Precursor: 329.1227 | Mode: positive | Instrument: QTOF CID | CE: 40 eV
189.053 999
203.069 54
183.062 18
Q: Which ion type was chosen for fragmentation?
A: [M+H]+
Q: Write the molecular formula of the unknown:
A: C14H15F3N4O2
Q: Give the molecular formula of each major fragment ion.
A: 189.053 C9H8F3O+
Q: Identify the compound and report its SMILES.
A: COc1ccc(CNC(=O)C(C)n2cncn2)c(C(F)(F)F)c1
Q: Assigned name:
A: N-{[4-methoxy-2-(trifluoromethyl)phenyl]methyl}-2-(1H-1,2,4-triazol-1-yl)propanamide
